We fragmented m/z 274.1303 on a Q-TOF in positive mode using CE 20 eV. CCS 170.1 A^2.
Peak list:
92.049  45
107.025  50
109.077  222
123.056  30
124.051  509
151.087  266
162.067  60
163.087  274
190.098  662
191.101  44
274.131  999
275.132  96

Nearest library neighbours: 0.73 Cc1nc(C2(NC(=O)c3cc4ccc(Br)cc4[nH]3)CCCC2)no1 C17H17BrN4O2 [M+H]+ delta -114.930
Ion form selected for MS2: [M+H]+
Candidate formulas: C13H15N5O2 (+1.6 ppm), C10H16FN5O3 (-2.5 ppm), C10H19ClF3N3 (+3.9 ppm); 18 CHNOPSFCl formulas within 10 ppm
What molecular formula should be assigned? C13H15N5O2
MS2 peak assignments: 190.098 C10H12N3O+; 162.067 C8H8N3O+; 151.087 C8H11N2O+; 124.051 C5H6N3O+; 109.077 C6H9N2+
Unsaturation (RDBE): 9
Top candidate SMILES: Cc1nc(C(C)(NC(=O)c2cncnc2)C2CC2)no1
